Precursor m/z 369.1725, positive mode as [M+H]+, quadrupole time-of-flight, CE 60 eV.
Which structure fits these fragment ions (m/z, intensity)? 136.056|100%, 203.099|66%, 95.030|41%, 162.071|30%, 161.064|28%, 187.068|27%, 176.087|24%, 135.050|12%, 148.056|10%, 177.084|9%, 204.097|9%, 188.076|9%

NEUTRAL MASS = 368.1649
PRECURSOR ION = C20H22FN4O2+
FRAGMENTS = 203.099 C12H12FN2+; 188.076 C11H9FN2+; 187.068 C11H8FN2+; 177.084 C10H10FN2+; 95.030 C6H4F+
FORMULA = C20H21FN4O2
RDBE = 12
GROUPS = amide, benzene ring, pyrazole, aryl fluoride
SMILES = Cc1c(C(C)NC(=O)c2onc3c2CCCC3)cnn1-c1ccc(F)cc1
